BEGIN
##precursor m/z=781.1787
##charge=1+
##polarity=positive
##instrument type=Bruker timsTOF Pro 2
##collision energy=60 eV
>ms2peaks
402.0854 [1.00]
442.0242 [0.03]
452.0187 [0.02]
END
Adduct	[2M+Na]+
Neutral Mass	379.0944
Formula	C18H13F4N3O2
Precursor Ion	C36H26F8N6NaO4+
